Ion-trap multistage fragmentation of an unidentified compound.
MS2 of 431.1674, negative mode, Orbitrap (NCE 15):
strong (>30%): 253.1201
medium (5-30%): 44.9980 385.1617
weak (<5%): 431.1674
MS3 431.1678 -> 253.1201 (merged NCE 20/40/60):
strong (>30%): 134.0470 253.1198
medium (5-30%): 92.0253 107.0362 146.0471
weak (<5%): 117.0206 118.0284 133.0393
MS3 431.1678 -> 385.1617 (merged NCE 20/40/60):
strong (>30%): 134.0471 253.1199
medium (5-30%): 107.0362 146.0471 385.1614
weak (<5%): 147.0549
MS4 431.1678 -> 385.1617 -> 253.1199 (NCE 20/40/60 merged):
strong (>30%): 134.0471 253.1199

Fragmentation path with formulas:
C19H23N6O6- -(C6H10O6)-> C13H13N6-
C19H23N6O6- -(CH2O2)-> C18H21N6O4-
How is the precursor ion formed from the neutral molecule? [M+HCOO]-
Composition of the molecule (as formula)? C18H22N6O4
Q: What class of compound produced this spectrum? Nucleosides, nucleotides, and analogues / Purine nucleosides
What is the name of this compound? APNEA
Propose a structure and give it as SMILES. Nc1ccc(CCNc2ncnc3c2ncn3C2OC(CO)C(O)C2O)cc1
